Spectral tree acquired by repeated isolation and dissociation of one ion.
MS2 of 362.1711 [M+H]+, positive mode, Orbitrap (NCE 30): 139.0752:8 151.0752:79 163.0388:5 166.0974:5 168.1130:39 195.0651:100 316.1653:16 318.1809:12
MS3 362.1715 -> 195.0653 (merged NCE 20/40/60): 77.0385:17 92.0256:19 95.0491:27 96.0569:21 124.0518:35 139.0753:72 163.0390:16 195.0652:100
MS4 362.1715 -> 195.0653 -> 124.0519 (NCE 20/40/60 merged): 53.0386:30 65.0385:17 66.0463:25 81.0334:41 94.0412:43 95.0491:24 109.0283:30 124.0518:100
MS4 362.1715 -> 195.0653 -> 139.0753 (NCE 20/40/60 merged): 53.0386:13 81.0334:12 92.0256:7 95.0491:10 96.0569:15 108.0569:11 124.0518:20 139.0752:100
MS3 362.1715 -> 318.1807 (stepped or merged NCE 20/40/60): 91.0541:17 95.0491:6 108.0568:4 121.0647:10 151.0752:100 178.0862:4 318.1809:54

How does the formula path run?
C18H24N3O5+ -(C8H13N3O)-> C10H11O4+ -(C3H3O2)-> C7H8O2+
C18H24N3O5+ -(C8H13N3O)-> C10H11O4+ -(C2O2)-> C8H11O2+
C18H24N3O5+ -(CO2)-> C17H24N3O3+
Top-ranked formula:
C18H23N3O5
Which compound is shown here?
2-(3,5-dimethoxyphenyl)-2-[3-(3-methyl-1,2,4-oxadiazol-5-yl)piperidin-1-yl]acetic acid
Structure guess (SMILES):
COc1cc(OC)cc(C(C(=O)O)N2CCCC(c3nc(C)no3)C2)c1
